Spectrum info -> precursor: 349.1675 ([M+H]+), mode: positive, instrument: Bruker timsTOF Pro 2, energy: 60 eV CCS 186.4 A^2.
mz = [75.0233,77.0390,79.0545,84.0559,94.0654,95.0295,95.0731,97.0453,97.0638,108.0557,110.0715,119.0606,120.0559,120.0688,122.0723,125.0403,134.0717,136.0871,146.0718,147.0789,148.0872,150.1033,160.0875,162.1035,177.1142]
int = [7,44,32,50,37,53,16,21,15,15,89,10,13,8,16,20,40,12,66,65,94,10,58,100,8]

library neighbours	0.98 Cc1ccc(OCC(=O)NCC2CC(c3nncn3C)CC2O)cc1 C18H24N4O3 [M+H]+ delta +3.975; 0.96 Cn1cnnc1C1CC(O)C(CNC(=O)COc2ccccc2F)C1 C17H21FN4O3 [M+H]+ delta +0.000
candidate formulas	C17H21FN4O3 (+1.3 ppm), C12H27F3N4S2 (-7.8 ppm), C19H24O6 (+8.4 ppm); 59 CHNOPSFCl formulas within 10 ppm
formula	C17H21FN4O3
precursor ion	C17H22FN4O3+
smiles	Cn1cnnc1C1CC(O)C(CNC(=O)COc2ccc(F)cc2)C1
